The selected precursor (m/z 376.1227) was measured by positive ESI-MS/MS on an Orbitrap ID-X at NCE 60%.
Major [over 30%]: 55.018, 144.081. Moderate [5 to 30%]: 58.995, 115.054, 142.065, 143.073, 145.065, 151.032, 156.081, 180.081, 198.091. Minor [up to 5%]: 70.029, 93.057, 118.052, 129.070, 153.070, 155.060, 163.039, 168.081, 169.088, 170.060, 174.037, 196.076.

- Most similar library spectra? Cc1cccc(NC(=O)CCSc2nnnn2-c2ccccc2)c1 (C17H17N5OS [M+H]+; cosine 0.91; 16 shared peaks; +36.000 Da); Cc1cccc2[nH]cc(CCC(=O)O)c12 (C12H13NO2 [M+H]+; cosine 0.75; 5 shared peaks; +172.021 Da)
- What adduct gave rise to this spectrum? [M+H]+
- Deduce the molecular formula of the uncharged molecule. C20H17N5OS
- Identify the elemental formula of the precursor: C20H18N5OS+
- Identify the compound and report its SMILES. c1ccc2c(NC(=O)CCSc3nnnn3-c3ccccc3)cccc2c1
